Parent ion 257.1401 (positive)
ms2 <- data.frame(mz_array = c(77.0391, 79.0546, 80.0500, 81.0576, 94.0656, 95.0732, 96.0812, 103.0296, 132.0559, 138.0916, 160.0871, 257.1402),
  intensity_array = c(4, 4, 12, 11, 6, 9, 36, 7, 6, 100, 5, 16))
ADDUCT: [M+H]+
NEUTRAL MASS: 256.1324
CANDIDATE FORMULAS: C14H16N4O (+1.6 ppm), C13H21ClN2O (-5.5 ppm), C7H13FN10 (+7.6 ppm); 14 CHNOPSFCl formulas within 10 ppm
FORMULA: C14H16N4O
FRAGMENTS: 138.0916 C8H12NO+, 132.0559 C7H6N3+, 103.0296 C6H3N2+, 96.0812 C6H10N+, 95.0732 C6H9N+, 94.0656 C6H8N+, 81.0576 C5H7N+, 80.0500 C5H6N+
SMILES: Cc1noc(C)c1C(C)CNc1cc(C#N)ccn1
INSTRUMENT: Bruker timsTOF Pro 2
COLLISION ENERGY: 20/40/60 eV combined
CCS: 159.9
